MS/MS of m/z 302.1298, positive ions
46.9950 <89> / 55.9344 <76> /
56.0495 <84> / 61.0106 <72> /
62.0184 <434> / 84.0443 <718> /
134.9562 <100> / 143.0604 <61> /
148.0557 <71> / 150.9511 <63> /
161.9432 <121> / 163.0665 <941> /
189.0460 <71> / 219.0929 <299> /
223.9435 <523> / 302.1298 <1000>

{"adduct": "[M+H]+", "neutral_mass": "301.1227", "formula": "C16H16FN3O2", "fragments": "219.0929 C12H12FN2O+, 189.0460 C10H6FN2O+, 163.0665 C9H8FN2+, 84.0443 C4H6NO+, 56.0495 C3H6N+", "groups": "amide, lactam, benzene ring, pyridine, aryl fluoride", "smiles": "CC(C(=O)Nc1cnc2c(F)cccc2c1)C1CCC(=O)N1", "instrument": "Orbitrap ID-X", "collision_energy": "stepped or merged NCE 20/30/60"}
